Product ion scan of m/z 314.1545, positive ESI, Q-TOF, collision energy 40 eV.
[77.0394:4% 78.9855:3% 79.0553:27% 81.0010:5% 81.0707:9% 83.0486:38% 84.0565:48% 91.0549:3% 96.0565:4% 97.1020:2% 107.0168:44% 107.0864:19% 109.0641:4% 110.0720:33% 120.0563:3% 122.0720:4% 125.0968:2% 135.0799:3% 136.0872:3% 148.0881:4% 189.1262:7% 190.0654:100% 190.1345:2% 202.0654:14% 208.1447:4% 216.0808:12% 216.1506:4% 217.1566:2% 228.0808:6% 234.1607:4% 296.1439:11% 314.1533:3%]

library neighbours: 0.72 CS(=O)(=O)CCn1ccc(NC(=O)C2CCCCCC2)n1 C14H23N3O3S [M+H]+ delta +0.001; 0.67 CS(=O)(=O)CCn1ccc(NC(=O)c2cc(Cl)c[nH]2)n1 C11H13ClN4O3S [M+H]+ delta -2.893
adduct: [M+H]+
formula: C14H23N3O3S
fragments: 107.0168 C3H7O2S+; 84.0565 C3H6N3+; 83.0486 C5H7O+
smiles: CS(=O)(=O)CCn1ccc(NC(=O)CCC2CCCC2)n1
